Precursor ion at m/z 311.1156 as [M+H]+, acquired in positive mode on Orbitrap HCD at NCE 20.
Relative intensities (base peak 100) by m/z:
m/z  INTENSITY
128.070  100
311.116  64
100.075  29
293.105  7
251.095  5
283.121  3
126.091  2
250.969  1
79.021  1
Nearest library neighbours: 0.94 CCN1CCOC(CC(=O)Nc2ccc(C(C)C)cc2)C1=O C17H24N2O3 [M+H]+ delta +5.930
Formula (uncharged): C15H19ClN2O3
Annotated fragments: 293.105 C15H18ClN2O2+, 128.070 C6H10NO2+, 100.075 C5H10NO+
Top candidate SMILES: CCN1CCOC(CC(=O)Nc2ccc(C)c(Cl)c2)C1=O
